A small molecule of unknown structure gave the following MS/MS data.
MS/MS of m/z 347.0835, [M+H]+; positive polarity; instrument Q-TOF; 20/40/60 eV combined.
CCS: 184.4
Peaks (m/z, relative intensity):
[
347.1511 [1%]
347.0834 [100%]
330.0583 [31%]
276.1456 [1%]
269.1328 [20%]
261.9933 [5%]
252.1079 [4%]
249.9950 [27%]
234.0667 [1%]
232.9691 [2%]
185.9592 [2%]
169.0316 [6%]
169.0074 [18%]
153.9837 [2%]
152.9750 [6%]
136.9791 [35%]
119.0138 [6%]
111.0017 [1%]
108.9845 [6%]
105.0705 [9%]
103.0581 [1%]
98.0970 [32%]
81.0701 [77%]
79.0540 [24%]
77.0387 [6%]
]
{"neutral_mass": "346.0754", "diagnostic_ions": "77.0387 = phenyl", "formula": "C14H19ClN2O4S", "rdbe": "6", "smiles": "COC(=O)c1ccc(S(=O)(=O)NC2CCC(N)CC2)cc1Cl"}
